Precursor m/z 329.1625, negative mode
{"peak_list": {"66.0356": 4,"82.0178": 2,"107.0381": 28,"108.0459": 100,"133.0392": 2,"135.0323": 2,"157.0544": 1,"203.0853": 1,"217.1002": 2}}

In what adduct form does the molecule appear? [M-H]-. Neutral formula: C17H22N4O3. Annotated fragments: 108.0459 C6H6NO-, 66.0356 C4H4N-. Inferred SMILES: CCn1cc(OC2CCCC2NC(=O)c2ccc(O)nc2C)cn1. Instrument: Bruker timsTOF Pro 2. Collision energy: 60 eV. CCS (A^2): 179.6.
